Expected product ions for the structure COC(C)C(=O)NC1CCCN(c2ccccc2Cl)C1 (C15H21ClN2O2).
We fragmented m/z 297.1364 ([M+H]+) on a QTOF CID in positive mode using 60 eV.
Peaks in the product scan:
MID-SIZE PEAKS (5-30%):
75.024 [C6H3+],84.082 [C5H10N+],117.060 [C8H7N+],118.067 [C8H8N+],140.027 [C7H7ClN+],143.074 [C10H9N+],144.082 [C10H10N+],158.097 [C11H12N+],164.027 [C9H7ClN+],166.043 [C9H9ClN+],194.074 [C11H13ClN+]
BIG PEAKS (>30%):
111.001 [C6H4Cl+],130.066 [C9H8N+],138.011 [C7H5ClN+],152.028 [C8H7ClN+]
CCS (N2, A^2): 165.3
